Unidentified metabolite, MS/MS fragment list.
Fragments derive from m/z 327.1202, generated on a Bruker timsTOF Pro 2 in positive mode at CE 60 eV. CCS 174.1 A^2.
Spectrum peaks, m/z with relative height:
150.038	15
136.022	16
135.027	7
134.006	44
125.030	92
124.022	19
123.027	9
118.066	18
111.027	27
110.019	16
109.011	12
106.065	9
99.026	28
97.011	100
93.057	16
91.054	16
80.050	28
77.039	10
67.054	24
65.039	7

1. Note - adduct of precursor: [M+H]+
2. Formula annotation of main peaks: 134.006 C7H4NS+, 125.030 C6H7NS+, 97.011 C5H5S+
3. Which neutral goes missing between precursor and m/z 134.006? C8H19NO2S
4. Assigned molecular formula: C15H22N2O2S2
5. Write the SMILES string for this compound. CSC1CCC(NC(=O)N2CCOC(c3cccs3)C2)C1
